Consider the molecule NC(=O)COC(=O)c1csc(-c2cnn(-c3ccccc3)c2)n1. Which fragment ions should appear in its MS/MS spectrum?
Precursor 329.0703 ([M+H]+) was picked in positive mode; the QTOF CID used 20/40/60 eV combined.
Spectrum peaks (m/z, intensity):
strong [>30%]: 182.072, 254.039. medium [5-30%]: 104.050, 155.061, 169.064, 226.044, 272.049, 329.070. weak [<5%]: 77.039, 128.050, 142.053, 143.050, 175.033.
Collision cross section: 175.9
